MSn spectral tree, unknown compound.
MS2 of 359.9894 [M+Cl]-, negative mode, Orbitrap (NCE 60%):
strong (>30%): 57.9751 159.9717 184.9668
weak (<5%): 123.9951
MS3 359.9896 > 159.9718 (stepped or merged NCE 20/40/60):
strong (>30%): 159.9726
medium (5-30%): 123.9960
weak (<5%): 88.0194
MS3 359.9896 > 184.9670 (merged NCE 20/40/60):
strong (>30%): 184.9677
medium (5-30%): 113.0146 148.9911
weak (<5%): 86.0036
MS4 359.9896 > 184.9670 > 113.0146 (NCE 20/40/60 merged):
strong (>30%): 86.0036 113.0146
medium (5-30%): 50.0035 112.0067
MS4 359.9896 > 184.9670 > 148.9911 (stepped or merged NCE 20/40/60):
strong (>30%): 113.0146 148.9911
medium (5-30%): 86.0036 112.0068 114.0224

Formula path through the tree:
C14H13Cl3N3S- -(C8H9ClN2S)-> C6H4Cl2N-
1. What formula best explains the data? C14H13Cl2N3S
2. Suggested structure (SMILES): S=C(NCCc1ccccn1)Nc1ccc(Cl)c(Cl)c1
3. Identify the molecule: N-(3,4-dichlorophenyl)-N'-[2-(2-pyridinyl)ethyl]thiourea
